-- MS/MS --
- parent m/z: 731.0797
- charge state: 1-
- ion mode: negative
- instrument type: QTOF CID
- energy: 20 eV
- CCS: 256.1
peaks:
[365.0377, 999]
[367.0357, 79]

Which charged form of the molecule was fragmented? [2M-H]-
Exact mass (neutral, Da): 366.0441
Anyone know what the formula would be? C16H15ClN2O4S
